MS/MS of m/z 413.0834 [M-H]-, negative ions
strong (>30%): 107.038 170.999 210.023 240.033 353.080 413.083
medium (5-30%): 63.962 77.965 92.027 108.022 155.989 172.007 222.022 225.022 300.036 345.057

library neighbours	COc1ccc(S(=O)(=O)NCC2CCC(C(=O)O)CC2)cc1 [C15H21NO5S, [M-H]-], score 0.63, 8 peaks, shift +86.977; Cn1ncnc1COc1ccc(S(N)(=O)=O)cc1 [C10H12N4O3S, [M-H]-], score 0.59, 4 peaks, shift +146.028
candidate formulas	C17H17ClF2N4O4 (+0.1 ppm), C17H22N2O6S2 (-3.0 ppm), C13H24ClN4O5PS (+3.2 ppm), C14H23ClF4O5S (+3.8 ppm), C16H22Cl2F2N2O4 (-4.3 ppm); 127 CHNOPSFCl formulas within 5 ppm
formula	C17H22N2O6S2
fragments	240.033 C10H10NO4S-, 210.023 C9H8NO3S-, 170.999 C6H5NO3S-
class	Benzenoids > Benzene and substituted derivatives
smiles	CC1(C)SCCN(S(=O)(=O)c2ccc(OCC#CCO)cc2)C1C(=O)NO
name	Apratastat
instrument	Orbitrap ID-X, MSn scans merged into one pseudo-MS2
collision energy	NCE 20/30/40/60 merged
